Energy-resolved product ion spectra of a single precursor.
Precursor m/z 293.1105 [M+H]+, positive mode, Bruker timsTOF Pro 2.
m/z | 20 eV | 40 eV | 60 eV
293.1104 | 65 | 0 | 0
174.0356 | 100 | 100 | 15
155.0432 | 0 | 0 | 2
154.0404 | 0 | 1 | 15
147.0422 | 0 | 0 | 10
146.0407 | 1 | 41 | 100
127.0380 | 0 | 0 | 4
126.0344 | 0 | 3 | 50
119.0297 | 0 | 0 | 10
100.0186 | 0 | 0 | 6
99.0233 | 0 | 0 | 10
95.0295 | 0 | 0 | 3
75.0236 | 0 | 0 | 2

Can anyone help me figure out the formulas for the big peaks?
126.0344 C6H5FNO+
Empirical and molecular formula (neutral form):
C15H14F2N2O2
Can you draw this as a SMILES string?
O=C(c1cc(F)cc2cccnc12)N1CCOC(CF)C1
